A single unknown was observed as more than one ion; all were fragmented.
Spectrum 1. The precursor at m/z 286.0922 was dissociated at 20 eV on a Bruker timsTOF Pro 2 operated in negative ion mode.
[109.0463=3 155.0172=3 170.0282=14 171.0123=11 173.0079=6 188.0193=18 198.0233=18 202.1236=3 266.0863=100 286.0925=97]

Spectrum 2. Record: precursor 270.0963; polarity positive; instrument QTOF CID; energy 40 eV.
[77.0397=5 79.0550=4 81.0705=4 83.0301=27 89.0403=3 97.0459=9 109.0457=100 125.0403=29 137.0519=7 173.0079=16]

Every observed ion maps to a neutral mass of 287.0995 from 286.0922 as [M-H]-, 287.0996 from 270.0963 as [M+H-H2O]+.
formula: C13H18FNO3S
fragments: from the [M-H]- precursor, 266.0863 C13H16NO3S-, 188.0193 C7H7FNO2S-, 173.0079 C7H6FO2S-, 170.0282 C7H8NO2S-
smiles: Cc1ccc(S(=O)(=O)NCC2CCCC2O)c(F)c1
